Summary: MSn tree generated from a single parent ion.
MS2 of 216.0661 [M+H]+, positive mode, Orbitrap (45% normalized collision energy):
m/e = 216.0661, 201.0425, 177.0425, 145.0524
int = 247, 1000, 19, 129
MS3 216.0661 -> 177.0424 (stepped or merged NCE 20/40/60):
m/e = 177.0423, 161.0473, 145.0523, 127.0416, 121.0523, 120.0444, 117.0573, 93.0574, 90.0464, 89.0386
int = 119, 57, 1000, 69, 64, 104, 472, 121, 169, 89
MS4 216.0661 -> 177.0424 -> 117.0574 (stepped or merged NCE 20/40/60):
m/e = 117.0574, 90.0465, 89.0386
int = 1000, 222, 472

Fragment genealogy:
C12H10NO3+ -(C3H3)-> C9H7NO3+ -(CO3)-> C8H7N+
Formula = C12H9NO3
Smiles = COc1c2ccoc2nc2c(O)cccc12
Name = Robustine
Reported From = Zanthoxylum simulans, Zanthoxylum avicennae and others
